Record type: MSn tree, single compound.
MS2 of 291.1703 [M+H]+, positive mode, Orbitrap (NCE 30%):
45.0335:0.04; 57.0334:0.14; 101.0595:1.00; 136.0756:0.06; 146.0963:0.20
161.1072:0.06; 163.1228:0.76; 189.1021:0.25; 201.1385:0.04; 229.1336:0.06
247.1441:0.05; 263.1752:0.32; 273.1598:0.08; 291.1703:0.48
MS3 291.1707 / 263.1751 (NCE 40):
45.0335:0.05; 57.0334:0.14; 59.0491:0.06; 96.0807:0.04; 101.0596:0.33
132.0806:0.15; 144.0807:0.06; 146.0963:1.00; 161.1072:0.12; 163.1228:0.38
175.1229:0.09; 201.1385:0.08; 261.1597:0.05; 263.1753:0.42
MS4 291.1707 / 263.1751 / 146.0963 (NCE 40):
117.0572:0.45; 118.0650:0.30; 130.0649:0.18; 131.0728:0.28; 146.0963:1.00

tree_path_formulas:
C16H23N2O3+, minus CO gives C15H23N2O2+, minus C5H11NO2 gives C10H12N+
formula: C16H22N2O3
smiles: CC1OCCOC1C(=O)N1CCC(c2ccccn2)CC1
